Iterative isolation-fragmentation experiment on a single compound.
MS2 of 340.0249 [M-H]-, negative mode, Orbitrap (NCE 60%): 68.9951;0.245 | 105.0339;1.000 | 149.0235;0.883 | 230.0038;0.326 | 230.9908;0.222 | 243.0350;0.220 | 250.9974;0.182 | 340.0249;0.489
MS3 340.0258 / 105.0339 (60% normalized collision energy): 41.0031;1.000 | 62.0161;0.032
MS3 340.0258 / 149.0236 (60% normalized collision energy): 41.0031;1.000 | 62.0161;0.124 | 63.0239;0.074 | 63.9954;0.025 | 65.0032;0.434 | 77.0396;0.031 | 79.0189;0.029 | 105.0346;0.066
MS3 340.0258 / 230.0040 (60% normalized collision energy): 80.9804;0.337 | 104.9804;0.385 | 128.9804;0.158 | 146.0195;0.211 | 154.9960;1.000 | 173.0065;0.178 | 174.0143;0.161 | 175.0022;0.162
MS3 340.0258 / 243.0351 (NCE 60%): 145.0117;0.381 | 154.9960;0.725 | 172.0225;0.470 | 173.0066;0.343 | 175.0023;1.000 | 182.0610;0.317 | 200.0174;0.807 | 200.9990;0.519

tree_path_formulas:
C15H9F3NO3S-, minus C2F3O gives C13H9NO2S-
Formula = C15H10F3NO3S
Smiles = Cc1nc(-c2c(C(F)(F)F)oc3cc(O)cc(C)c3c2=O)cs1
